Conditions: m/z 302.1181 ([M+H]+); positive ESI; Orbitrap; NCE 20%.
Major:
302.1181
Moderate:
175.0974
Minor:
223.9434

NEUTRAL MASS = 301.1110
FORMULA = C13H15N7S
RDBE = 10
SMILES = Cn1ccc2c(N3CCN(c4cnsn4)CC3)ncnc21
NAME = 1-{7-methyl-7H-pyrrolo[2,3-d]pyrimidin-4-yl}-4-(1,2,5-thiadiazol-3-yl)piperazine
